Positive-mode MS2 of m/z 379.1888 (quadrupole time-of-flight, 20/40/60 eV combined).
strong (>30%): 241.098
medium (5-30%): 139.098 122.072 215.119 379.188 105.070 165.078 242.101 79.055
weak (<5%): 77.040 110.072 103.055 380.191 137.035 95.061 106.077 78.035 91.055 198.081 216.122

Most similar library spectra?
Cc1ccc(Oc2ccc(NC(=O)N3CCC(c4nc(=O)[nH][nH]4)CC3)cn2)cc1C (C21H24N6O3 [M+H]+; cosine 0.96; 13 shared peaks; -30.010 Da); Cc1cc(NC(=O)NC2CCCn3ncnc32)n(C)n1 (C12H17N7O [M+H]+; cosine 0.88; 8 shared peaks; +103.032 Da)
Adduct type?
[M+H]+
Monoisotopic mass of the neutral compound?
378.1804
Which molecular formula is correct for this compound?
C20H22N6O2
rdbe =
13
Give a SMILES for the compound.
Cc1cccc(Oc2ccc(NC(=O)N3CCC(c4nnc[nH]4)C3)cn2)c1C
Which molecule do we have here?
N-[6-(2,3-dimethylphenoxy)pyridin-3-yl]-3-(4H-1,2,4-triazol-3-yl)pyrrolidine-1-carboxamide
